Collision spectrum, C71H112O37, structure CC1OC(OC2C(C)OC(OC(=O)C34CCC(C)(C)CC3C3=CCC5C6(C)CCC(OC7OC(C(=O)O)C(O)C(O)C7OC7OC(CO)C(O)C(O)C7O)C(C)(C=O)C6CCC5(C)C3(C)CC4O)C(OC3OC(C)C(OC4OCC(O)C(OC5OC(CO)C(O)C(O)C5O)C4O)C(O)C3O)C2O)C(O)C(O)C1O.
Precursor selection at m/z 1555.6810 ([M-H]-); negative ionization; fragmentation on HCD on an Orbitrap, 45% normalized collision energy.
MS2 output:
large (>30%): 71.0135 [C3H3O2-] / 85.0291 [C4H5O2-] / 89.0240 [C3H5O3-] / 99.0085 [C4H3O3-] / 101.0240 [C4H5O3-] / 113.0242 [C5H5O3-]
